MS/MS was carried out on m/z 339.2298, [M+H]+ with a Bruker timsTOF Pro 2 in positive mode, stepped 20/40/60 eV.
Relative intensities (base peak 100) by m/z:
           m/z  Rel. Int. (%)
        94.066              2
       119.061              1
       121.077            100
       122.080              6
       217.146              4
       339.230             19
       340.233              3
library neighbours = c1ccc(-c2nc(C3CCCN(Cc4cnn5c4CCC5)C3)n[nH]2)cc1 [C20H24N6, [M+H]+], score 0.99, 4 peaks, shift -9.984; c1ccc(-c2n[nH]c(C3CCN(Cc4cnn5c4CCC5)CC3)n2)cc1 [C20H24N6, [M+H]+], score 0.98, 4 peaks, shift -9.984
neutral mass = 338.2219
formula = C19H26N6
smiles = c1nn2c(c1CN1CC(c3nc(C4CC4)n[nH]3)C(C3CC3)C1)CCC2
